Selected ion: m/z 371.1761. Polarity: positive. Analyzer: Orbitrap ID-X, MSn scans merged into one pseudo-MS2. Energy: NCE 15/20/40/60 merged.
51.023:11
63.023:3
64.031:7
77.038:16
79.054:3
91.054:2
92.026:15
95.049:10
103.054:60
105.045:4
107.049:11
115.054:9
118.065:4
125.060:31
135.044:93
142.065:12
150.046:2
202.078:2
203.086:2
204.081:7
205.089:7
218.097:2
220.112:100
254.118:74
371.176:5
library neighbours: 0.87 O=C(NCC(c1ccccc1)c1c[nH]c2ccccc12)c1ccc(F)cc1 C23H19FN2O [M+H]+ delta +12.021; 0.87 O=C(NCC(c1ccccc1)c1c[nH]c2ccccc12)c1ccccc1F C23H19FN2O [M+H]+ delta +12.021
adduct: [M+H]+
candidate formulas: C17H22N8S (0.0 ppm), C9H23F5N8S (+0.5 ppm), C15H31ClN2O4S (-1.3 ppm), C24H22N2O2 (+1.9 ppm), C17H32Cl2O4 (+2.9 ppm); 37 CHNOPSFCl formulas within 5 ppm
formula: C24H22N2O2
fragments: 254.118 C16H16NO2+, 220.112 C16H14N+, 142.065 C10H8N+, 135.044 C8H7O2+, 107.049 C7H7O+, 103.054 C8H7+, 92.026 C6H4O+, 77.038 C6H5+
class: Organoheterocyclic compounds > Indoles and derivatives
groups: amide; methoxy; benzene ring; indole
smiles: COc1cccc(C(=O)NCC(c2ccccc2)c2c[nH]c3ccccc23)c1
